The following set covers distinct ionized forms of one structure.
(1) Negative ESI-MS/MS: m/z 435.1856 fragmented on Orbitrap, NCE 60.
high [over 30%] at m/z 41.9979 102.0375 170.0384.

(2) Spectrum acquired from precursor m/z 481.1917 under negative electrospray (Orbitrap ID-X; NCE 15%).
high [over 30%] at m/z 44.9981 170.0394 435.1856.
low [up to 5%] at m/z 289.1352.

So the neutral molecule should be 436.1929 from 435.1856 as [M-H]-; 436.1935 from 481.1917 as [M+HCOO]-.
Question: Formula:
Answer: C24H28N4O2S
Question: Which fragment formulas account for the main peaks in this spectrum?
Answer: from the [M-H]- precursor, 41.9979 CNO-
Question: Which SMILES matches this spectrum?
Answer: CC(C)c1ccc(C(=O)NC(Cc2ccccc2)c2nnc(N3CCSCC3)o2)cc1
